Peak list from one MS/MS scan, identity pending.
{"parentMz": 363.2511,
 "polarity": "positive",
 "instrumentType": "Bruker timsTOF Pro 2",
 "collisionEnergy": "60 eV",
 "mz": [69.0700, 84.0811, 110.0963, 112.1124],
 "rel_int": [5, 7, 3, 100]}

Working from [M+H]+: M = 363.2511 - 1.0073 = 362.2438 Da.
Taking C18H30N6O2 from the 24 candidates at 10 ppm (+2.2 ppm error, RDBE 7).
Explained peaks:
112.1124 C7H14N+, loss of C11H17N5O2
84.0811 C5H10N+, loss of C13H21N5O2; tetrahydropyridinium (piperidine type)
69.0700 C5H9+, loss of C13H22N6O2
Bond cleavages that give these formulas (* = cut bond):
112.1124 *CCN1CCCCC1
84.0811 *N1CCCCC1
69.0700 *CCCCC*
It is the C18H30N6O2 compound drawn as CCN1CCCN(C(=O)Nc2cnn(CCN3CCCCC3)c2)CC1=O.
